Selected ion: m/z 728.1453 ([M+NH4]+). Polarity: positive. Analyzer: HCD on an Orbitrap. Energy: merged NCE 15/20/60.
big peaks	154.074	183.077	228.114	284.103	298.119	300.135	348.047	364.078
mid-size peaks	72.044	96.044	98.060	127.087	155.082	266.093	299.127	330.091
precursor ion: C31H34N7O6S4+
formula: C31H30N6O6S4
rdbe: 20
class: Organoheterocyclic compounds > Indoles and derivatives > Pyrroloindoles
groups: lactam; alcohol; aniline nitrogen; benzene ring; indole; piperazine; pyrrolidine
smiles: CN1C(=O)C2(Cc3cn(C45CC67SSC(CO)(C(=O)N6C4Nc4ccccc45)N(C)C7=O)c4ccccc34)SSC1(CO)C(=O)N2C
name: Chetomin
